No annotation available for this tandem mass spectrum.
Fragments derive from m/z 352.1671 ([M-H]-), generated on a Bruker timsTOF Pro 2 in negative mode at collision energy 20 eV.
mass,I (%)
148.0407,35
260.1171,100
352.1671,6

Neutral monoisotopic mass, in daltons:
353.1739
Formula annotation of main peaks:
148.0407 C8H6NO2-
Product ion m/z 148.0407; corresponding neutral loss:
C12H16N2O
What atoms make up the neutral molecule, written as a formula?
C20H23N3O3
Sum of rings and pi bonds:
11
What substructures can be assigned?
amide, lactam, benzene ring, pyridine
Q: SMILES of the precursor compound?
Cc1cc(OCc2cccnc2)ccc1NC(=O)C1CCCC(=O)N1C
